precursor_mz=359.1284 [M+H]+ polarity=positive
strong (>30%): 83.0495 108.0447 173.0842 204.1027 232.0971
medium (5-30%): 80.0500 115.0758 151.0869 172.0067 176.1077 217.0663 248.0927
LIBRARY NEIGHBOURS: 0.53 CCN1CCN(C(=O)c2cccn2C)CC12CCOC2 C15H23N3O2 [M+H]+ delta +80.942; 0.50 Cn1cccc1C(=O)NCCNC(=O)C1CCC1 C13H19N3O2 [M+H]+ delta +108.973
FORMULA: C15H22N2O6S
PRECURSOR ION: C15H23N2O6S+
SMILES: CN(C)S(=O)(=O)c1ccc(O)c(NC(=O)CC(C)(C)CC(=O)O)c1
INSTRUMENT: Bruker timsTOF Pro 2
COLLISION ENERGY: 40 eV
CCS: 187.9
